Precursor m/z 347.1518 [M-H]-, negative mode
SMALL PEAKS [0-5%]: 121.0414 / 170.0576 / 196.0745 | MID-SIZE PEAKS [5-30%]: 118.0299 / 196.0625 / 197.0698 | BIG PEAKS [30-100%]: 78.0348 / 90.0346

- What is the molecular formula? C20H20N4O2
- Which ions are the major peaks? 197.0698 C12H9N2O-, 196.0625 C12H8N2O-, 118.0299 C7H4NO-, 90.0346 C6H4N-, 78.0348 C5H4N-
- Annotated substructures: amide; benzene ring; pyridine
- Which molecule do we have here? N-(3-{[(1,5-dimethyl-1H-pyrrol-2-yl)methyl]carbamoyl}phenyl)pyridine-3-carboxamide
- Propose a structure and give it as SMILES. O=C(Nc1cccc(C(=O)NCc2ccc(C)n2C)c1)c1cccnc1
- Which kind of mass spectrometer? Bruker timsTOF Pro 2
- Collision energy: 60 eV
- Collision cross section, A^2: 189.9
